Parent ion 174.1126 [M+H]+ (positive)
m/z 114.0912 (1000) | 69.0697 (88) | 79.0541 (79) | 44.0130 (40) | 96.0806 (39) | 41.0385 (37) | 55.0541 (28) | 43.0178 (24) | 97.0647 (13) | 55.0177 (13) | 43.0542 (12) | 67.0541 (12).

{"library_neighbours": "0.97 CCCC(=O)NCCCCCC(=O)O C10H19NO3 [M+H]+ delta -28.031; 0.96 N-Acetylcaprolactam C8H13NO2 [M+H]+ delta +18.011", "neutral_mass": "173.1052", "formula": "C8H15NO3", "groups": "carboxylic acid; amide", "name": "6-Acetamidohexanoic acid", "smiles": "CC(=O)NCCCCCC(=O)O", "instrument": "Orbitrap ID-X", "collision_energy": "merged NCE 15/20/60"}
